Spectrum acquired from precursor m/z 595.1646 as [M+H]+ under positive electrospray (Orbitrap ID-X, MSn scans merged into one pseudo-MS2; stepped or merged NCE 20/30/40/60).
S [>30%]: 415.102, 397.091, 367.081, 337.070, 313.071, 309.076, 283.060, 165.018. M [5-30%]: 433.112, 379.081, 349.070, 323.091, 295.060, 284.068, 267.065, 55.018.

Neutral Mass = 594.1585
Formula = C27H30O15
Np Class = Shikimates and Phenylpropanoids; Flavonoids
Groups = phenol; alcohol; glycoside; benzene ring
Name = Saponarin
Smiles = O=c1cc(-c2ccc(O)cc2)oc2cc(OC3OC(CO)C(O)C(O)C3O)c(C3OC(CO)C(O)C(O)C3O)c(O)c12
